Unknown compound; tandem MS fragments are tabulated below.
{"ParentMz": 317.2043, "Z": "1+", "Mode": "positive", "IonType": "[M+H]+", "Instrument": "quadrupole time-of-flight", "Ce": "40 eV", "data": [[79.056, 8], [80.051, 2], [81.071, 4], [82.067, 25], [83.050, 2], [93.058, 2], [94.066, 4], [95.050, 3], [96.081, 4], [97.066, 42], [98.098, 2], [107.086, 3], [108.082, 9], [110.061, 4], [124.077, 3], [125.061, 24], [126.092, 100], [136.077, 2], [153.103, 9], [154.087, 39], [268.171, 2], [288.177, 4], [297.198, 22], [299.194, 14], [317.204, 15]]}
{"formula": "C16H26F2N2O2", "smiles": "O=C(NCCC1CCC(F)(F)CC1)C12CNCC1CCOC2"}
